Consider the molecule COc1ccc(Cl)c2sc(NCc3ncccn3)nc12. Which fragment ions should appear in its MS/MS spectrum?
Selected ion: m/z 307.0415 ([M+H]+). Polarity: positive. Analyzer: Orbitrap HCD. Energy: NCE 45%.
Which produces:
- +++ 30-100%: 184.9931 [C7H6ClN2S+] / 185.9771 [C7H5ClNOS+] / 187.9927 / 212.9881 [C8H6ClN2OS+] / 274.9911 [C12H6ClN3OS+] / 292.0176 [C12H9ClN4OS+] / 108.0552 [C5H6N3+] / 307.0412 [C13H12ClN4OS+]
- ++ 5-30%: 213.9959 [C8H7ClN2OS+] / 227.0037 [C9H8ClN2OS+] / 127.0179 / 227.0508 / 94.0522 [C5H6N2+] / 81.0443 [C4H5N2+] / 169.9823 [C7H5ClNS+] / 290.0146 [C13H9ClN3OS+]
